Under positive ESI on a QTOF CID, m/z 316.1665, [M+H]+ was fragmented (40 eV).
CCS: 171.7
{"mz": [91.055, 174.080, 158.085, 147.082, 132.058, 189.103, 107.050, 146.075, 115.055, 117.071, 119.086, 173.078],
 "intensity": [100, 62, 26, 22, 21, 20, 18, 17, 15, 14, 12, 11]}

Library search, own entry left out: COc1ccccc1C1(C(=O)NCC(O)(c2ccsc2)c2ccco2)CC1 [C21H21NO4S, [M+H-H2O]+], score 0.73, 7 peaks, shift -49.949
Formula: C17H21N3O3
Which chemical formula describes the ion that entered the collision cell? C17H22N3O3+
Neutral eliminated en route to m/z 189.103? C6H9NO2
What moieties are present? methoxy; primary amine; benzene ring
Any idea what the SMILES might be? C1CC(CN)C(c2nc(C3(c4ccccc4OC)CC3)no2)O1
